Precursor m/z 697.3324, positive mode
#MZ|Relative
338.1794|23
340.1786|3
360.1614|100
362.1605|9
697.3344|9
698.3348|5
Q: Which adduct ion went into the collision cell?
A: [2M+Na]+
Q: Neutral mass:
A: 337.1712
Q: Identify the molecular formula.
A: C18H27NO3S
Q: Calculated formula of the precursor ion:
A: C36H54N2NaO6S2+
Q: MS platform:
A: Bruker timsTOF Pro 2
Q: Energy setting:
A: 20 eV
Q: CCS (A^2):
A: 261.7
